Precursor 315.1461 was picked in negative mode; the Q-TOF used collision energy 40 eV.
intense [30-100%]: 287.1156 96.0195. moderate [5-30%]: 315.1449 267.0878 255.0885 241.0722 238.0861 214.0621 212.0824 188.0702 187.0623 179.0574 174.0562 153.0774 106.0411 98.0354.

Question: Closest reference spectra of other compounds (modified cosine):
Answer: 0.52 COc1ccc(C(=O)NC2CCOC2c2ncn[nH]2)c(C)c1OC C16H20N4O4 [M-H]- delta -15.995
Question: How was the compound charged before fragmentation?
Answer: [M-H]-
Question: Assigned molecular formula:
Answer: C16H20N4O3
Question: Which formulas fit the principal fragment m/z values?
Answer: 287.1156 C14H15N4O3-; 255.0885 C13H11N4O2-; 241.0722 C12H9N4O2-; 174.0562 C10H8NO2-; 153.0774 C6H9N4O-; 106.0411 C5H4N3-; 98.0354 C3H4N3O-; 96.0195 C3H2N3O-
Question: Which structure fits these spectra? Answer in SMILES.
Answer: CCOc1cc(C(=O)NC2CCOC2c2ncn[nH]2)ccc1C
